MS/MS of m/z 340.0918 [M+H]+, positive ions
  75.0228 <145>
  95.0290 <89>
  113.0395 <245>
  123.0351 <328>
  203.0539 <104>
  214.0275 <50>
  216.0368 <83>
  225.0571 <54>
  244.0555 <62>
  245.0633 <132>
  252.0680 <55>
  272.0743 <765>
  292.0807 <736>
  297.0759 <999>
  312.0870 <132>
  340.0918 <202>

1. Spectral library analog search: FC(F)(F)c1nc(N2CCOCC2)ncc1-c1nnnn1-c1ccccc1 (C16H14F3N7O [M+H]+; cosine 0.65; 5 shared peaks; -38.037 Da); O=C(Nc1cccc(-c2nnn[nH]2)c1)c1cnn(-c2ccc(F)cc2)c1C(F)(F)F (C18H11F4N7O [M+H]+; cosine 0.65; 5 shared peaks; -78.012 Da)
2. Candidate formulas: C13H9F4N7 (-3.0 ppm), C7H17ClF3N7OS (-3.1 ppm), C21H13N3S (+4.4 ppm); 43 CHNOPSFCl formulas within 5 ppm
3. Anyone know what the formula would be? C13H9F4N7
4. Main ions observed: 244.0555 C7H5F3N7+; 95.0290 C6H4F+; 75.0228 C6H3+
5. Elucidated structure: CNc1ncc(-c2nnnn2-c2ccc(F)cc2)c(C(F)(F)F)n1
6. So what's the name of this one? N-[5-[1-(4-fluorophenyl)-1H-tetraazol-5-yl]-4-(trifluoromethyl)-2-pyrimidinyl]-N-methylamine
7. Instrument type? Orbitrap ID-X, MSn scans merged into one pseudo-MS2
8. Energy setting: NCE 20/30/40/60 merged
